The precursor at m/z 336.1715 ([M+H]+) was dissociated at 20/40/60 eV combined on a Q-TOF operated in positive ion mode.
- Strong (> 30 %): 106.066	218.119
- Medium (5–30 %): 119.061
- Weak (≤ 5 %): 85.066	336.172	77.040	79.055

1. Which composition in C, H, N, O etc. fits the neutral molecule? C20H21N3O2
2. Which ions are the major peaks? 218.119 C13H16NO2+; 119.061 C7H7N2+; 106.066 C7H8N+; 85.066 C5H9O+
3. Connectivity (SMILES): c1cccc2ncn(Cc3ccc(NC(=O)C4CCOCC4)cc3)c12
